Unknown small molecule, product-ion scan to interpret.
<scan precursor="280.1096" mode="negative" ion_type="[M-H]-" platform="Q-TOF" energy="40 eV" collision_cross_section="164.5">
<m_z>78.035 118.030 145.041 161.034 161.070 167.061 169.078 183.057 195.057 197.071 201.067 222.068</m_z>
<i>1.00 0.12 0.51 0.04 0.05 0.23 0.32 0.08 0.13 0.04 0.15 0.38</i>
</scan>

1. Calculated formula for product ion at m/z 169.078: C11H9N2-
2. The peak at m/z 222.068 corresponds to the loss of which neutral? C3H6O
3. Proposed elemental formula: C16H15N3O2
4. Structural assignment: O=C(Nc1ccccc1C(=O)NC1CC1)c1ccncc1
5. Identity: N-[2-(cyclopropylcarbamoyl)phenyl]pyridine-4-carboxamide
